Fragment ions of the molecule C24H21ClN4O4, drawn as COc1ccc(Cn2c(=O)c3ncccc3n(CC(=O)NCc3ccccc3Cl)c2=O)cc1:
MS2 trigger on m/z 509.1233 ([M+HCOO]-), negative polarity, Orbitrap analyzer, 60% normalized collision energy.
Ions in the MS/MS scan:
m/z;relative abundance;Annotation
44.998;4;
133.040;24;
146.035;6;
161.022;10;
267.064;34;
268.108;6;C15H14N3O2-
282.087;100;C15H12N3O3-
296.103;5;C16H14N3O3-
